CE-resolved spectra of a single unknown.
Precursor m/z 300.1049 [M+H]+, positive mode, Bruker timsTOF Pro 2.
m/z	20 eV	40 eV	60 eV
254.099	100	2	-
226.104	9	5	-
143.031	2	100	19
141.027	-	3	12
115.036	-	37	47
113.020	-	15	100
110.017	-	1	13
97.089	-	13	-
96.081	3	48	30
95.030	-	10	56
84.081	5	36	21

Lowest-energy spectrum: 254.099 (C13H14F2NO2+) on top. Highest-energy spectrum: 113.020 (C6H3F2+) on top.
Peak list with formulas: 254.099 C13H14F2NO2+, 143.031 C7H5F2O+, 115.036 C6H5F2+, 113.020 C6H3F2+, 97.089 C6H11N+, 96.081 C6H10N+, 95.030 C6H4F+, 84.081 C5H10N+. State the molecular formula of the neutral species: C14H15F2NO4. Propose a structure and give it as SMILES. O=C(COc1ccc(F)cc1F)NC1(C(=O)O)CCCC1.
